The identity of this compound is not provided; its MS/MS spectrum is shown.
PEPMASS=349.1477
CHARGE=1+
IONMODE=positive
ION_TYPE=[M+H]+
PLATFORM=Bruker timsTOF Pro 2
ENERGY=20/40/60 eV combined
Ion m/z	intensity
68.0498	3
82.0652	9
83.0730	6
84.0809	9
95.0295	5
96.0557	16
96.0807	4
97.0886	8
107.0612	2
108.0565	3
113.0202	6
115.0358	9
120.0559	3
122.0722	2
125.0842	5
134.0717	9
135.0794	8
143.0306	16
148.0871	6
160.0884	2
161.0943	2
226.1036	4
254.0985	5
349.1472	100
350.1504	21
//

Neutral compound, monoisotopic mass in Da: 348.1398. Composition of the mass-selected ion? C17H19F2N4O2+. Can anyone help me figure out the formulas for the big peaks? 143.0306 C7H5F2O+, 134.0717 C7H8N3+, 115.0358 C6H5F2+, 96.0557 C4H6N3+, 84.0809 C5H10N+. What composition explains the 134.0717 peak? C7H8N3+. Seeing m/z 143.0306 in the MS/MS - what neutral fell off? C10H14N4O. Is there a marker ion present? 84.0809 = tetrahydropyridinium (piperidine type). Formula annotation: C17H18F2N4O2. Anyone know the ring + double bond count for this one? 10. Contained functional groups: amide; aniline nitrogen; benzene ring; piperidine; aryl fluoride. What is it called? 2-(2,4-difluorophenoxy)-1-{4-[(pyridazin-3-yl)amino]piperidin-1-yl}ethan-1-one. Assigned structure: O=C(COc1ccc(F)cc1F)N1CCC(Nc2cccnn2)CC1.
